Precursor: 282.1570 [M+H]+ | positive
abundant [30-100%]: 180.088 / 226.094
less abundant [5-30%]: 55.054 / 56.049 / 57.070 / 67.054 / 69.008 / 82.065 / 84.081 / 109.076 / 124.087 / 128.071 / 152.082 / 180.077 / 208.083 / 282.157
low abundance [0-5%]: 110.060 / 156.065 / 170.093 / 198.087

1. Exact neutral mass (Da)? 281.1488
2. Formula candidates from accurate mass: C9H20FN5O4 (-0.7 ppm), C11H24ClN3O3 (-3.2 ppm), C12H19N5O3 (+3.3 ppm), C10H21F2N5S (+4.1 ppm), C12H27NO2S2 (+5.0 ppm); 6 CHNOPSFCl formulas within 5 ppm
3. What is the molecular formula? C12H19N5O3
4. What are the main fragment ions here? 226.094 C8H12N5O3+; 180.088 C7H10N5O+; 84.081 C5H10N+
5. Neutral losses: C4H8 (butene) to 226.094
6. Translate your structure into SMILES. CC(C)(C)n1nnc(C(=O)N2CCCCC2C(=O)O)n1
7. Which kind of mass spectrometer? Orbitrap ID-X, MSn scans merged into one pseudo-MS2
8. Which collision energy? merged NCE 15/20/40/60
